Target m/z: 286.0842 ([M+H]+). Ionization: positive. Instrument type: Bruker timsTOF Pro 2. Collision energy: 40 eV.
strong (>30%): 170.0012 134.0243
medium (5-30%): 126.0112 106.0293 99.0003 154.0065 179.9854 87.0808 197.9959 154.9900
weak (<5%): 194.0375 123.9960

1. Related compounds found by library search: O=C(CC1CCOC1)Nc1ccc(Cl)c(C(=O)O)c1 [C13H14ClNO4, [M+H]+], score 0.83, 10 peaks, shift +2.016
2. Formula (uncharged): C13H16ClNO4
3. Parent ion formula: C13H17ClNO4+
4. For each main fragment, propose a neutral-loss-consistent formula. 197.9959 C8H5ClNO3+, 179.9854 C8H3ClNO2+, 170.0012 C7H5ClNO2+, 154.0065 C7H5ClNO+, 134.0243 C7H4NO2+, 126.0112 C6H5ClN+, 106.0293 C6H4NO+, 87.0808 C5H11O+
5. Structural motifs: carboxylic acid, amide, benzene ring, aryl chloride
6. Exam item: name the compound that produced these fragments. 2-chloro-5-(2-ethoxybutanamido)benzoic acid
7. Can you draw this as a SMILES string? CCOC(CC)C(=O)Nc1ccc(Cl)c(C(=O)O)c1
